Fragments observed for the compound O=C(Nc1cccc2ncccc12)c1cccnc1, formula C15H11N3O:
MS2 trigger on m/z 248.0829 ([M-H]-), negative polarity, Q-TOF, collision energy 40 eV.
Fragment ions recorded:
78.0357,100 C5H4N-|141.0446,5 C9H5N2-|169.0413,39 C10H5N2O-
229.0638,4|230.0711,3 C15H8N3-|248.0855,2
